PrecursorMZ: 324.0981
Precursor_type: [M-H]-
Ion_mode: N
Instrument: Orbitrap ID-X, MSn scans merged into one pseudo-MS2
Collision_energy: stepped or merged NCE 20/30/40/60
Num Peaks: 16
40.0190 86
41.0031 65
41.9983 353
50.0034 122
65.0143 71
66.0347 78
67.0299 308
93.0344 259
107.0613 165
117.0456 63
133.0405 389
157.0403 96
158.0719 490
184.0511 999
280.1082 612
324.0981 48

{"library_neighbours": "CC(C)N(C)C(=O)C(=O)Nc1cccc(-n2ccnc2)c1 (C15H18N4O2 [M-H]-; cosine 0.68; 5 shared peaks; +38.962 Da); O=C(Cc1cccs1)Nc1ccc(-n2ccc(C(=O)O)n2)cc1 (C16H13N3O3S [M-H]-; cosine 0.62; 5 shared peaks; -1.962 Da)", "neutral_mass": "325.1063", "candidate_formulas": "C18H16FN3S (+1.5 ppm), C17H15N3O4 (-2.7 ppm), C10H20N3O7P (+4.6 ppm); 29 CHNOPSFCl formulas within 5 ppm", "formula": "C17H15N3O4", "fragments": "280.1082 C16H14N3O2-, 184.0511 C10H6N3O-, 158.0719 C9H8N3-, 67.0299 C3H3N2-, 41.9983 CNO-", "neutral_losses": "CO2 (carbon dioxide) to 280.1082", "groups": "carboxylic acid; amide; benzene ring; furan; pyrazole", "smiles": "Cc1ccc(CC(=O)Nc2cccc(-n3ccc(C(=O)O)n3)c2)o1"}
